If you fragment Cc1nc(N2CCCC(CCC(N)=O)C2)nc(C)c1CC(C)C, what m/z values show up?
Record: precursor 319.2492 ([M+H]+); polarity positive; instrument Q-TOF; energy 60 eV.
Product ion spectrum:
[
94.0653 11 "C6H8N+"
121.0767 12 "C7H9N2+"
122.0844 23 "C7H10N2+"
136.0877 36 "C7H10N3+"
137.0953 44
149.0957 66
150.1030 24 "C8H12N3+"
162.1036 23 "C9H12N3+"
163.1126 14
175.1108 14
176.1191 25 "C10H14N3+"
180.1508 12 "C10H18N3+"
188.1186 15 "C11H14N3+"
192.1501 34 "C11H18N3+"
202.1347 23 "C12H16N3+"
204.1498 16 "C12H18N3+"
214.1349 20 "C13H16N3+"
215.1421 100
218.1663 12 "C13H20N3+"
258.1968 42 "C16H24N3+"
]
CCS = 180.0
